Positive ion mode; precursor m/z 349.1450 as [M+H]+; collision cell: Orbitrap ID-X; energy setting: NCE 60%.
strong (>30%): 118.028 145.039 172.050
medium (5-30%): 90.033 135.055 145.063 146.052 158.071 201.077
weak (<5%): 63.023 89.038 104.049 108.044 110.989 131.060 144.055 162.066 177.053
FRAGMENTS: 201.077 C10H9N4O+; 172.050 C9H6N3O+; 146.052 C10H7F+; 145.063 C8H7N3+; 118.028 C7H4NO+; 108.044 C6H6NO+; 90.033 C6H4N+
FORMULA: C20H17FN4O
SMILES: c1(-n2cncn2)ccc(C(=O)N2CC=C(c3ccc(F)cc3)CC2)cc1
